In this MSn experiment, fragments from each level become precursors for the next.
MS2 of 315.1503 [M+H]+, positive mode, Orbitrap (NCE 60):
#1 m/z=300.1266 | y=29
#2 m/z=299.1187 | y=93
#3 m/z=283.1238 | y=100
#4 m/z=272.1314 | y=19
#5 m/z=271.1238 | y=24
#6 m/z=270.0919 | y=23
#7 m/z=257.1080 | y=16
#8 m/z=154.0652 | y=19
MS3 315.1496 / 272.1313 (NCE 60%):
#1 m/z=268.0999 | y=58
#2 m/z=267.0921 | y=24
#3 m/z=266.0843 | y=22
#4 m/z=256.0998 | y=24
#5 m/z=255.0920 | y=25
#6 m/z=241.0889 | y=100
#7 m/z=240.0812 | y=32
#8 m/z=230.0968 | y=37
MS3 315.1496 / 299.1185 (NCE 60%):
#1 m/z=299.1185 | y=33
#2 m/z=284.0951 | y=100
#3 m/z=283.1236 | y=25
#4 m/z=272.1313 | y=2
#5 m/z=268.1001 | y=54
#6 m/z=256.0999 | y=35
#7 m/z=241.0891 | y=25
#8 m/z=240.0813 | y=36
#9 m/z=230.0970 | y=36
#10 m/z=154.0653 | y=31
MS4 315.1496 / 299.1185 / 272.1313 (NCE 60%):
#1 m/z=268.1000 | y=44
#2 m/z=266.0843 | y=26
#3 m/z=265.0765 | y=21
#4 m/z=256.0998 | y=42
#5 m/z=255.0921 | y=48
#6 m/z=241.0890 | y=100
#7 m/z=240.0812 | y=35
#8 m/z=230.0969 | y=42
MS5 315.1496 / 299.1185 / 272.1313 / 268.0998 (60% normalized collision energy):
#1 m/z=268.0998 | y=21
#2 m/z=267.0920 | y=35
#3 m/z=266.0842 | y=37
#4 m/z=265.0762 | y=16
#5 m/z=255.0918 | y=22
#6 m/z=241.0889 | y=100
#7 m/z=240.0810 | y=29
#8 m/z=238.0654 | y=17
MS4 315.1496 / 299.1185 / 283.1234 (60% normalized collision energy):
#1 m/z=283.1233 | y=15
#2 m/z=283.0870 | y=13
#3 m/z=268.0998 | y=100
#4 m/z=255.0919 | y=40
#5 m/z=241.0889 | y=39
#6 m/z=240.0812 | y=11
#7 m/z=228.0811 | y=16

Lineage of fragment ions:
C21H19N2O+, minus C2H3O gives C19H16N2+
C21H19N2O+, minus CH4 gives C20H15N2O+, minus O gives C20H15N2+
Top-ranked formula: C21H18N2O. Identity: MAZ51. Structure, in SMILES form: CN(C)c1ccc(C=C2C(=O)Nc3ccccc32)c2ccccc12.
